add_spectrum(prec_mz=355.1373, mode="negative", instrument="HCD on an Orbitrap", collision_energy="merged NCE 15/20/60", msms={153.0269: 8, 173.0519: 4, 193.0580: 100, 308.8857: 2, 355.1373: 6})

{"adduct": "[M-H]-", "candidate_formulas": "C21H24O3S (-0.1 ppm), C19H18F2N4O (-0.8 ppm), C11H22F2N6O3S (+1.0 ppm), C12H15F3N10 (+3.5 ppm); 37 CHNOPSFCl formulas within 5 ppm", "formula": "C19H18F2N4O", "fragments": "193.0580 C10H7F2N2-; 173.0519 C10H6FN2-", "class": "Quinolines and derivatives / Haloquinolines", "smiles": "Cc1cc(NC(=O)Nc2ccc(N(C)C)cc2)c2cc(F)cc(F)c2n1"}
